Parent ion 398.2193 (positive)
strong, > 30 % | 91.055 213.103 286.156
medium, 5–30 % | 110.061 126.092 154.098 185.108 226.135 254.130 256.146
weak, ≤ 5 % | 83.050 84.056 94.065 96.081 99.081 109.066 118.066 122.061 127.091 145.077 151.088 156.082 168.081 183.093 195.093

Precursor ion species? [M+H]+. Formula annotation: C21H27N5O3. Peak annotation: 286.156 C16H20N3O2+; 213.103 C13H13N2O+; 91.055 C7H7+. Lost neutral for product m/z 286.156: C5H8N2O. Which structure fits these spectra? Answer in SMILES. CCCc1nc(CN2CCC(OC)(c3nc(Cc4ccccc4)no3)CC2)no1. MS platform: Bruker timsTOF Pro 2. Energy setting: 40 eV. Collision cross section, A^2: 197.1.
